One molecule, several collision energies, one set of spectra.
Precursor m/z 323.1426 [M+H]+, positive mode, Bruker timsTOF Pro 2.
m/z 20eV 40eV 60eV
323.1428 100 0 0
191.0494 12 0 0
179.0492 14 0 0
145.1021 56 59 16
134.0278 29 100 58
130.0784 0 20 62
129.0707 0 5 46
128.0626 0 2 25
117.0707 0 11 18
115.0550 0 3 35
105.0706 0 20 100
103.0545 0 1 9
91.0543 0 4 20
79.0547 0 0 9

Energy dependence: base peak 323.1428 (C16H23N2O3S+) at low CE -> 105.0706 (C8H9+) at high CE.
Formula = C16H22N2O3S
Smiles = Cc1cccc(C2CCCN2C(=O)CN2CCCS2(=O)=O)c1
